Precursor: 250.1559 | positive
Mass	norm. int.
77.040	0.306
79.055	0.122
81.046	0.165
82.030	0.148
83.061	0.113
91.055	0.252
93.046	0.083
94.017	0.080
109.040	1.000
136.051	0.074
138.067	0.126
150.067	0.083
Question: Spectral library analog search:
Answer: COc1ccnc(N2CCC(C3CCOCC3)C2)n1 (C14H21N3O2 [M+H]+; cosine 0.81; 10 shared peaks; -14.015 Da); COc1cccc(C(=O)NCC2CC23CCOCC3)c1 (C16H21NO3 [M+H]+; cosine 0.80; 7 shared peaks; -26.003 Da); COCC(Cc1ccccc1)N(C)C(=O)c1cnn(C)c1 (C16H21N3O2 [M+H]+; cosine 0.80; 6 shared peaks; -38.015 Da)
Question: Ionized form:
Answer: [M+H]+
Question: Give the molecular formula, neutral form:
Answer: C13H19N3O2
Question: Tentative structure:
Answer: COc1ccnc(N2CCCC3(CCO3)CC2)n1
Question: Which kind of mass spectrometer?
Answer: Bruker timsTOF Pro 2
Question: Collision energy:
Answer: 60 eV
Question: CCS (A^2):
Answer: 152.0
